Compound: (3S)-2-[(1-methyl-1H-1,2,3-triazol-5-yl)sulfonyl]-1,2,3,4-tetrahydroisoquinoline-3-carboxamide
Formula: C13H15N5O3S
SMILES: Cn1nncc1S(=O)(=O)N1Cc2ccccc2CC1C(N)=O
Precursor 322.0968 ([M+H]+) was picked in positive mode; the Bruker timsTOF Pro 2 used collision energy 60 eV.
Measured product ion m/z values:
83.049=41 84.057=17 [C3H6N3+] 103.055=19 [C8H7+] 115.054=18 [C9H7+] 117.057=16 [C8H7N+] 118.066=10 [C8H8N+] 130.065=100 [C9H8N+] 132.081=37 [C9H10N+]
